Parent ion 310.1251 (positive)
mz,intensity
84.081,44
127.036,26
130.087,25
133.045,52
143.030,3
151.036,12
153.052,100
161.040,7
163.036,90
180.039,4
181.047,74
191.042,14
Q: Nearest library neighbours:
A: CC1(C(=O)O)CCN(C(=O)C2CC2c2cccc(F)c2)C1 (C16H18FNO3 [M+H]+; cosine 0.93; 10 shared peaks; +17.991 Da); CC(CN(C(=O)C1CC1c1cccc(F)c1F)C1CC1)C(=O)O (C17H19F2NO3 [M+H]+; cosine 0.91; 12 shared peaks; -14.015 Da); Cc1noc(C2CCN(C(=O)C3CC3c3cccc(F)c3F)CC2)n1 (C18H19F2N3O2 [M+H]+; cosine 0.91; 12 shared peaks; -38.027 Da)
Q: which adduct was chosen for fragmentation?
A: [M+H]+
Q: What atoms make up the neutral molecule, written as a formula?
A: C16H17F2NO3
Q: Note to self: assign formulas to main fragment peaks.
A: 181.047 C10H7F2O+, 163.036 C10H5F2+, 153.052 C9H7F2+, 127.036 C7H5F2+, 84.081 C5H10N+
Q: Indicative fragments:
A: 84.081 = tetrahydropyridinium (piperidine type)
Q: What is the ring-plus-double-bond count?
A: 8
Q: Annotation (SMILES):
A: O=C(O)C1CCCCN1C(=O)C1CC1c1ccc(F)cc1F
Q: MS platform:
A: Bruker timsTOF Pro 2
Q: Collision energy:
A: 40 eV
Q: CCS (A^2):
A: 167.9
